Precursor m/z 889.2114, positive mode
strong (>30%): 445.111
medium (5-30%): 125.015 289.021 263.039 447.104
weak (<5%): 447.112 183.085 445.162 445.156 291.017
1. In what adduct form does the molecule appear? [2M+H]+
2. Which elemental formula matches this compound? C21H21ClN4O3S
3. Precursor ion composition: C42H43Cl2N8O6S2+
4. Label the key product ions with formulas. 125.015 C7H6Cl+
5. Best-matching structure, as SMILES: Cc1nn(Cc2ccc(Cl)cc2)c2sc(C(=O)N3CCC4(CC3)COC(=O)N4)cc12
6. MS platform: Bruker timsTOF Pro 2
7. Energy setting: 40 eV
8. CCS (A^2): 274.2
